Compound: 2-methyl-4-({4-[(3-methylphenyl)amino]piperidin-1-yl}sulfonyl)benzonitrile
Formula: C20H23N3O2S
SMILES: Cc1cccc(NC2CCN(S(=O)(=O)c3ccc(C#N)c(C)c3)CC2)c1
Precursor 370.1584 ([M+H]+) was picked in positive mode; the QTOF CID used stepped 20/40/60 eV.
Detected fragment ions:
# DOMINANT, 30-100%
116.0501	180.0119	209.0385	263.0858	370.1593
# INTERMEDIATE, 5-30%
89.0392	108.0813	144.0561
# MINOR, 0-5%
82.0658	83.0735	93.0581	134.0605
